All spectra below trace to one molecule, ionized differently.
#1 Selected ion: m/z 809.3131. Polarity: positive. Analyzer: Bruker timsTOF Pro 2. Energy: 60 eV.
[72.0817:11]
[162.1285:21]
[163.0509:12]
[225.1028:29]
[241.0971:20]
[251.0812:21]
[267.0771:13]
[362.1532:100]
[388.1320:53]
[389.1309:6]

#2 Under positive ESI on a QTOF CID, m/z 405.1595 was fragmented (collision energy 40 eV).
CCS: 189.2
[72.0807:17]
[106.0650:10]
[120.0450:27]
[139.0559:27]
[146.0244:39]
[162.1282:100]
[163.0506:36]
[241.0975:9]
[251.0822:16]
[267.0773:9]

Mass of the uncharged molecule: 404.1529 from 809.3131 as [2M+H]+, 404.1522 from 405.1595 as [M+H]+.
1. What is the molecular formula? C19H24N4O4S
2. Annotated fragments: from the [M+H]+ precursor, 251.0822 C15H11N2O2+; 163.0506 C8H7N2O2+; 146.0244 C8H4NO2+; 120.0450 C7H6NO+; 72.0807 C4H10N+
3. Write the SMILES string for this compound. CCN(CC)S(=O)(=O)c1ccc(CNC(=O)c2cccc(NC(N)=O)c2)cc1
4. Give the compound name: 3-(carbamoylamino)-N-{[4-(diethylsulfamoyl)phenyl]methyl}benzamide
